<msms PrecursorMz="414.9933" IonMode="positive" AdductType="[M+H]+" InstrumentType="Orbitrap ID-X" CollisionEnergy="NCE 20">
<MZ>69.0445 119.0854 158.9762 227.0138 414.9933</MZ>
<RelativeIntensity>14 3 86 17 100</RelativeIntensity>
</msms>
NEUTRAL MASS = 413.9860
FORMULA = C18H14Cl4N2O
FRAGMENTS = 227.0138 C10H9Cl2N2+, 158.9762 C7H5Cl2+, 69.0445 C3H5N2+
GROUPS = benzene ring; imidazole; aryl chloride
NAME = Miconazole
SMILES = Clc1ccc(COC(Cn2ccnc2)c2ccc(Cl)cc2Cl)c(Cl)c1
